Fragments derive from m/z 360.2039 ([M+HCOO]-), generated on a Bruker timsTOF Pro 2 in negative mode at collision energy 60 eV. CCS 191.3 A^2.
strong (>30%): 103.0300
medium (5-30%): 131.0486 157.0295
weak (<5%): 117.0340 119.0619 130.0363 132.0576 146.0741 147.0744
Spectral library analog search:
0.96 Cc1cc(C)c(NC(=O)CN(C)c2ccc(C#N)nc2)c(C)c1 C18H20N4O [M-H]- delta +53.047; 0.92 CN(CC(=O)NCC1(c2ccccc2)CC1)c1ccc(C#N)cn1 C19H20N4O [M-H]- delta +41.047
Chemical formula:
C17H25N5O
What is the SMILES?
CCN1CCCC(CNC(=O)CN(C)c2ccc(C#N)cn2)C1
